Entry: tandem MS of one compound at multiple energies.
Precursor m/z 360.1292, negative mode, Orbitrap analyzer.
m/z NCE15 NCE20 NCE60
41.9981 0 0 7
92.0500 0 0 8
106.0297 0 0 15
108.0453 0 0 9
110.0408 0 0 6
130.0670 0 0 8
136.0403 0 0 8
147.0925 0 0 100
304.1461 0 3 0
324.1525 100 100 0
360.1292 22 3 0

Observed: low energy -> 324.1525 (C16H20F2N3O2-) base peak; high energy -> 147.0925 (C9H11N2-) base peak.
ADDUCT	[M+Cl]-
FORMULA	C16H21F2N3O2
SMILES	O=C(Nc1cnc2c(c1)CCCC2)N1CCC(F)(F)C(CO)C1
